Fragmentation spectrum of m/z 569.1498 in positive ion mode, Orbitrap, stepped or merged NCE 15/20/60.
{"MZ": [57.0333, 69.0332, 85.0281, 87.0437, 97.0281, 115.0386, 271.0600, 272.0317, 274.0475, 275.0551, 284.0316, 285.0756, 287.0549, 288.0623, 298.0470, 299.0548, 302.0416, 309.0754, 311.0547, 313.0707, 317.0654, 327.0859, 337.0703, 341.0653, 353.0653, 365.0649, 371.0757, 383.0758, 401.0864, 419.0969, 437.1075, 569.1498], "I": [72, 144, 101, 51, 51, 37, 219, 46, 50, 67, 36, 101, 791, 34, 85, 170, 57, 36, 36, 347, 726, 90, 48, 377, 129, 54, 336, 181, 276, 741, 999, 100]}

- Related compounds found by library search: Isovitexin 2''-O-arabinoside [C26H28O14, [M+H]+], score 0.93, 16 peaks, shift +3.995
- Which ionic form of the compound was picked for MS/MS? [M+H]+
- Assigned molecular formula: C25H28O15
- Which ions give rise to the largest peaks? 437.1075 C20H21O11+; 419.0969 C20H19O10+; 287.0549 C15H11O6+
- Name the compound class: Benzopyrans
- Annotated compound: Polygalaxanthone XI
- Connectivity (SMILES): COc1cc2c(=O)c3c(O)c(C4OC(CO)C(O)C(O)C4OC4OCC(O)(CO)C4O)c(O)cc3oc2cc1O
- Reported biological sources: Polygala tenuifolia
